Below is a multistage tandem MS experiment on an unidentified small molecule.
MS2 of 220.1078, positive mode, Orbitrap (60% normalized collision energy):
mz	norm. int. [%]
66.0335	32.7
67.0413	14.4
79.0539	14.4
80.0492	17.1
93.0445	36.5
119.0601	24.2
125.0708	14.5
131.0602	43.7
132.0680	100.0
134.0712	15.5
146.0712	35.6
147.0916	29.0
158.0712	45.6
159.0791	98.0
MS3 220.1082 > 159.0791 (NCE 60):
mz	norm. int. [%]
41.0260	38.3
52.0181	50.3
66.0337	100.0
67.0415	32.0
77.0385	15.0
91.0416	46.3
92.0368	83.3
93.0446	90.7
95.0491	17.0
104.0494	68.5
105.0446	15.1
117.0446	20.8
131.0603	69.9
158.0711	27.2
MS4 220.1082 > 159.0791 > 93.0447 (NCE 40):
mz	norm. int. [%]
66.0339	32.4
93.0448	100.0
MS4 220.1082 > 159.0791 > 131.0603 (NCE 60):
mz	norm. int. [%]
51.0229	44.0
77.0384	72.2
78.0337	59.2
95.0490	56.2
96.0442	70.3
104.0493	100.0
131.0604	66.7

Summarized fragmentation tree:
C11H14N3O2+ -(C2H5O2)-> C9H9N3+ -(CH2N)-> C8H7N2+
ADDUCT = [M+H]+
FORMULA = C11H13N3O2
SMILES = Cc1cc(C(=O)O)nc2c(C(C)C)cnn12
